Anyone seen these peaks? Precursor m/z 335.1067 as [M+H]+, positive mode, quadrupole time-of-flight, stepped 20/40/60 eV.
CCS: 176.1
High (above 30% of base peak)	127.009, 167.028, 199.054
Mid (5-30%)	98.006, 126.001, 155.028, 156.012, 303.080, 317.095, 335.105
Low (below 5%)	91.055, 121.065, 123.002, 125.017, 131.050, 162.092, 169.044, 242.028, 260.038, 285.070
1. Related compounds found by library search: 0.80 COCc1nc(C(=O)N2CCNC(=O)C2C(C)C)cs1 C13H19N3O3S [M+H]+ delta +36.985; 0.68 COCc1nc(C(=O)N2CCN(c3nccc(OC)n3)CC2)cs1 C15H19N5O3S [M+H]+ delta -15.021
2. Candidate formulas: C9H15F5N6S (-1.4 ppm), C16H18N2O4S (+2.1 ppm), C15H21F2O2PS (+7.9 ppm), C12H20ClN4O3P (+9.8 ppm); 88 CHNOPSFCl formulas within 10 ppm
3. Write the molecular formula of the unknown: C16H18N2O4S
4. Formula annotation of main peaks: 167.028 C7H7N2OS+; 156.012 C6H6NO2S+; 127.009 C5H5NOS+
5. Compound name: {4-[2-(methoxymethyl)-1,3-thiazole-4-carbonyl]-2,3,4,5-tetrahydro-1,4-benzoxazepin-5-yl}methanol
6. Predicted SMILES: COCc1nc(C(=O)N2CCOc3ccccc3C2CO)cs1
